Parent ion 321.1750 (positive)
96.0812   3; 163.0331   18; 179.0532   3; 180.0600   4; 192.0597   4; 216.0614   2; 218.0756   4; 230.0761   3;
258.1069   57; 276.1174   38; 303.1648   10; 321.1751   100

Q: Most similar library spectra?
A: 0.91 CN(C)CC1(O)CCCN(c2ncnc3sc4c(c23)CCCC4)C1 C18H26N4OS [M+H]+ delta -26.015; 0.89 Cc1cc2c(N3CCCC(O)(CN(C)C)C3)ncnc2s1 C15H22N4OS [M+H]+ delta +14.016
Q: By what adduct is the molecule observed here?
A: [M+H]+
Q: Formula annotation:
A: C16H24N4OS
Q: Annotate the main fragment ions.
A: 303.1648 C16H23N4S+; 276.1174 C14H18N3OS+; 258.1069 C14H16N3S+; 192.0597 C9H10N3S+; 163.0331 C8H7N2S+
Q: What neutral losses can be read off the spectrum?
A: H2O (water) to 303.1648; C2H7N (dimethylamine or ethylamine) to 276.1174
Q: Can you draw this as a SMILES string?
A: Cc1sc2ncnc(N3CCCC(O)(CN(C)C)C3)c2c1C
Q: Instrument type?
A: Bruker timsTOF Pro 2
Q: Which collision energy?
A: 20/40/60 eV combined
Q: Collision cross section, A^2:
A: 174.3
